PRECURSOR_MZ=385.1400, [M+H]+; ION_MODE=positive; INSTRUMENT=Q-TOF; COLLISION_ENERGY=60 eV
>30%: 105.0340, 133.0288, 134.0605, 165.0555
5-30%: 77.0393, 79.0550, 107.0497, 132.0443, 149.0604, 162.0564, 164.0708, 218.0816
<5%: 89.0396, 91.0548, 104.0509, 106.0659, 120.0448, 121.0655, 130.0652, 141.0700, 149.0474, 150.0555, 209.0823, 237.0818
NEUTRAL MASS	384.1321
PRECURSOR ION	C20H21N2O6+
FORMULA	C20H20N2O6
GROUPS	carboxylic acid, amide, lactam, methoxy, benzene ring
SMILES	C(CN1C(=O)COc2ccccc21)C(=O)NCc1ccc(OC)c(C(=O)O)c1
